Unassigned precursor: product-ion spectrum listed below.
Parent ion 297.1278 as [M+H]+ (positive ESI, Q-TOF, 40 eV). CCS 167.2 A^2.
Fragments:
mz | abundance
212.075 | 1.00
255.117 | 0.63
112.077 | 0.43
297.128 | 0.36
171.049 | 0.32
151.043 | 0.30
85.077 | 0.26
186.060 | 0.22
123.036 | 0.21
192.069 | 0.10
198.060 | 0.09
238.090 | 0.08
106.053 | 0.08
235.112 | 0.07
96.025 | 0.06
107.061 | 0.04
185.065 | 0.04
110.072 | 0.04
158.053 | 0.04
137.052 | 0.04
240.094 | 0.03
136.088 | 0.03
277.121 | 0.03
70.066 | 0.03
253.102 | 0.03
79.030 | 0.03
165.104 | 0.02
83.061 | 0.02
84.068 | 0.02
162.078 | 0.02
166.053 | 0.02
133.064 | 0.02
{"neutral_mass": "296.1197", "precursor_ion": "C12H15F2N6O+", "fragments": "255.117 C10H13F2N6+, 238.090 C10H10F2N5+, 212.075 C8H8F2N5+, 198.060 C7H6F2N5+, 186.060 C6H6F2N5+, 171.049 C6H5F2N4+, 112.077 C6H10NO+, 85.077 C4H9N2+", "neutral_losses": "C2H2O (ketene) to 255.117", "formula": "C12H14F2N6O", "rdbe": "8", "groups": "amide, aniline nitrogen, piperazine", "smiles": "CC(=O)N1CCN(c2ccc3nnc(C(F)F)n3n2)CC1", "name": "1-{4-[3-(difluoromethyl)-[1,2,4]triazolo[4,3-b]pyridazin-6-yl]piperazin-1-yl}ethan-1-one"}
